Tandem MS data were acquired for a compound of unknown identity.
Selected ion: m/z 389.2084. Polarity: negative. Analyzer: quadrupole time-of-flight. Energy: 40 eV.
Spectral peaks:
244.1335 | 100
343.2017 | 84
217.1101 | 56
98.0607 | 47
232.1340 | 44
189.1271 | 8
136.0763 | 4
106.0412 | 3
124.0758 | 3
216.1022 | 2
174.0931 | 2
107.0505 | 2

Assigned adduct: [M+HCOO]-. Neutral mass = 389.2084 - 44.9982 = 344.2102 Da.
formula_candidates=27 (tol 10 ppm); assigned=C20H28N2O3; error=+0.6 ppm; rdbe=8
Given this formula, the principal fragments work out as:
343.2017 C20H27N2O3-, loss of formic acid from the adduct (CH2O2)
244.1335 C15H18NO2-, loss of C6H11NO3
232.1340 C14H18NO2-, loss of C7H11NO3
136.0763 C8H10NO-, loss of C13H19NO4
106.0412 C7H6O-, loss of C14H23N2O4
98.0607 C5H8NO-, loss of C16H21NO4
Structural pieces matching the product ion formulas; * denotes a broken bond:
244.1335 *CCC(=O)NC1(c2ccc(OC)cc2)CCCC1
232.1340 *CC(=O)NC1(c2ccc(OC)cc2)CCCC1
136.0763 *CCC(=O)NC1(*)CCCC1
106.0412 *c1ccc(OC)cc1
This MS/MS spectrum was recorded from COc1ccc(C2(NC(=O)CCNC(=O)C3CC3C)CCCC2)cc1, which has the formula C20H28N2O3.
